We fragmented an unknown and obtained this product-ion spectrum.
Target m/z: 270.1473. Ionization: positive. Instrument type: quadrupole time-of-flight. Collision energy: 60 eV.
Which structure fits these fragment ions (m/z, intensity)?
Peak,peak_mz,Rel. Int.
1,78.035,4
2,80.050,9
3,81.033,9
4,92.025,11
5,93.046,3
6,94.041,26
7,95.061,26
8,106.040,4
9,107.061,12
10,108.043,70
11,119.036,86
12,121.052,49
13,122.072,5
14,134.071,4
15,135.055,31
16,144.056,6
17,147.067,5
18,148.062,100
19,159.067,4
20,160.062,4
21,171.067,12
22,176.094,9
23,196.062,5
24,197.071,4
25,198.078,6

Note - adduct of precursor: [M+H]+. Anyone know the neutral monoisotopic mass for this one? 269.1389. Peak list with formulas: 176.094 C8H10N5+, 148.062 C6H6N5+, 147.067 C7H7N4+, 135.055 C5H5N5+, 121.052 C5H5N4+, 119.036 C5H3N4+, 107.061 C6H7N2+, 95.061 C5H7N2+. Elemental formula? C13H15N7. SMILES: CCn1cnc2c(NCc3nccc(C)n3)ncnc21. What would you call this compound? 9-ethyl-N-[(4-methylpyrimidin-2-yl)methyl]-9H-purin-6-amine.
